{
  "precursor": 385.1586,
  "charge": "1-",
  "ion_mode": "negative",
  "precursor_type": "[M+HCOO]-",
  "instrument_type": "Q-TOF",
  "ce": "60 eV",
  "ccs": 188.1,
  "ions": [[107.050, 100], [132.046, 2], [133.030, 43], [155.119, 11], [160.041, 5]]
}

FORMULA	C17H22F2N2O3
SMILES	O=C(Cc1ccccc1OC(F)F)NCCNC(=O)C1CCCC1
